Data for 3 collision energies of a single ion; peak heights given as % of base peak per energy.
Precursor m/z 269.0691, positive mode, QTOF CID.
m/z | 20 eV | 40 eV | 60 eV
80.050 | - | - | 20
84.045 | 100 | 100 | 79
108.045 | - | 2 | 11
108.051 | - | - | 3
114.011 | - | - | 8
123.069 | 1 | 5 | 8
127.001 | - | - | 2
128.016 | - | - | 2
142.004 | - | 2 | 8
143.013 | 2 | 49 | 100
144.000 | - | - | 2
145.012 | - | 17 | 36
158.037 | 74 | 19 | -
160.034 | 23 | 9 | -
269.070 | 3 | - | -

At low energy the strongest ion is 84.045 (C4H6NO+), but at high energy 143.013 (C9H3O2+) outgrows it.
{"adduct": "[M+H]+", "fragments": "158.037 C7H9ClNO+, 143.013 C9H3O2+, 108.045 C6H6NO+, 84.045 C4H6NO+", "formula": "C12H13ClN2O3", "smiles": "COc1ccc(Cl)cc1NC(=O)C1CCC(=O)N1", "name": "N-(5-chloro-2-methoxyphenyl)-5-oxopyrrolidine-2-carboxamide"}
